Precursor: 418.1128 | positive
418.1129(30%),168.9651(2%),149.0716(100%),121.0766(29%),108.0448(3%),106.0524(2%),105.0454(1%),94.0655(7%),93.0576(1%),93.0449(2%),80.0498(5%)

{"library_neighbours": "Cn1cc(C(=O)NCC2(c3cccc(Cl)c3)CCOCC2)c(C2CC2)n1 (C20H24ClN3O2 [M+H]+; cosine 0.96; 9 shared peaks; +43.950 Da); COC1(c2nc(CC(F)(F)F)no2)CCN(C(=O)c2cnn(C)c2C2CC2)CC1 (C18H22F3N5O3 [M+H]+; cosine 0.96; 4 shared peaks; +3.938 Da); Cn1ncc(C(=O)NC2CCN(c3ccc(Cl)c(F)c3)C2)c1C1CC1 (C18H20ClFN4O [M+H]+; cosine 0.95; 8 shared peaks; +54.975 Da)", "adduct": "[M+H]+", "formula": "C20H24BrN3O2", "fragments": "149.0716 C8H9N2O+; 121.0766 C7H9N2+; 94.0655 C6H8N+", "smiles": "Cn1cc(C(=O)NCC2(c3ccc(Br)cc3)CCOCC2)c(C2CC2)n1", "instrument": "Bruker timsTOF Pro 2", "collision_energy": "stepped 20/40/60 eV", "ccs": "192.9"}
